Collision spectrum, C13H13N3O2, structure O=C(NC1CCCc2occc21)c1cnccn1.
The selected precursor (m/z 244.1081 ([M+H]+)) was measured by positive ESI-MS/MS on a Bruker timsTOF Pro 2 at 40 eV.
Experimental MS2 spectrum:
67.054 22
77.038 356
78.033 37
79.054 464
80.049 45
81.043 32
91.028 32
92.048 32
94.029 32
106.065 999
109.040 26
134.061 217
137.033 99
CCS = 172.6
